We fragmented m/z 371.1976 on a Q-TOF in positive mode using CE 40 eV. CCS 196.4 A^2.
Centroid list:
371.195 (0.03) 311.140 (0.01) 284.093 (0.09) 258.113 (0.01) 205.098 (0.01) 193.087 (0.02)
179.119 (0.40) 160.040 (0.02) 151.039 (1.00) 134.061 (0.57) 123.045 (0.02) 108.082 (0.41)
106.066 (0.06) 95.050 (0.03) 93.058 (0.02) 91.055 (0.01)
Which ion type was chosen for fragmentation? [M+H]+
Neutral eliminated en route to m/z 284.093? C5H13N
Which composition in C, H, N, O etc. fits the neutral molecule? C21H26N2O4
List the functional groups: amide, methoxy, benzene ring
Translate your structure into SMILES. CCNC(=O)c1ccc(C)c(NC(=O)c2ccc(OC)cc2OC(C)C)c1
